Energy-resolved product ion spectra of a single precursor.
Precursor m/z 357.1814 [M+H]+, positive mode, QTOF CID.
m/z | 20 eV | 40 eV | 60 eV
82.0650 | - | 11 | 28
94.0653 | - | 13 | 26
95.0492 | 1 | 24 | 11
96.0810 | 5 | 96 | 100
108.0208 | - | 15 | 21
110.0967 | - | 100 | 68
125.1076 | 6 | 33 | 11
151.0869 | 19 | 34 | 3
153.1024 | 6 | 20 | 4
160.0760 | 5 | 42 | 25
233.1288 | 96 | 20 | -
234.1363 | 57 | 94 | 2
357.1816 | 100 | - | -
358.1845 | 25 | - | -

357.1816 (C20H25N2O4+) dominates at low energy and 96.0810 (C6H10N+) at high energy.
{"fragments": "234.1363 C13H18N2O2+, 233.1288 C13H17N2O2+, 160.0760 C10H10NO+, 153.1024 C8H13N2O+, 151.0869 C8H11N2O+, 125.1076 C7H13N2+, 110.0967 C7H12N+, 108.0208 C6H4O2+", "formula": "C20H24N2O4", "smiles": "C1CC2CN(C(=O)c3ccc(COc4ccccc4OC)o3)CC2N1C"}
